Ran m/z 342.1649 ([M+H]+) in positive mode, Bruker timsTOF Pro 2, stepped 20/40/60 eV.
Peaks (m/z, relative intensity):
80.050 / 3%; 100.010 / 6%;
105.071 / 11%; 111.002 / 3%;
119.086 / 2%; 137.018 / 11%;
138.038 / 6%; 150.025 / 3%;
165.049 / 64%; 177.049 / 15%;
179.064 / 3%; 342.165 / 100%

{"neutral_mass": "341.1562", "precursor_ion": "C19H24N3OS+", "fragments": "177.049 C9H9N2S+; 165.049 C8H9N2S+; 150.025 C7H6N2S+; 137.018 C6H5N2S+; 105.071 C8H9+", "formula": "C19H23N3OS", "rdbe": "10", "groups": "alcohol, secondary amine, benzene ring, imidazole, thiazole", "smiles": "Cc1ccc(CC(CO)NCc2c(C3CC3)nc3sccn23)cc1"}
